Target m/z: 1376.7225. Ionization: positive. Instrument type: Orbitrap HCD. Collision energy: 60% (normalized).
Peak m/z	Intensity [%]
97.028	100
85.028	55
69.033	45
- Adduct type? [M+NH4]+
- Neutral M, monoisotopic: 1358.6871
- Which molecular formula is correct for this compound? C67H106O28
- Composition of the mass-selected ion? C67H110NO28+
- MS2 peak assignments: 97.028 C5H5O2+; 85.028 C4H5O2+; 69.033 C4H5O+
- Identify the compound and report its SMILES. OC(=O)C12CCC3(C)C(=CCC4C5(C)CCC(OC6OC(COC7OCC(O)C(O)C7O)C(O)C(OC7OCC(O)C(O)C7O)C6OC6OC(CO)C(O)C(O)C6OC6OCC(O)C(O)C6O)C(C)(C)C5CCC43C)C1CC(C)(C)C(OC(=O)C(C)=CCCC(C)(O)C=C)C2
